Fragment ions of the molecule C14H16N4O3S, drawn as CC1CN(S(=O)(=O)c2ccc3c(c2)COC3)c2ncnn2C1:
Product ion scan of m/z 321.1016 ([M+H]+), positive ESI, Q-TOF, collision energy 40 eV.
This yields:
#m/e	rel_int
70.040	3
82.040	3
83.048	11
84.043	8
96.044	2
96.056	3
97.051	17
108.056	16
109.055	20
110.071	9
111.067	2
111.079	7
123.067	72
137.083	100
138.090	96
321.101	10
CCS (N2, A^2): 169.9
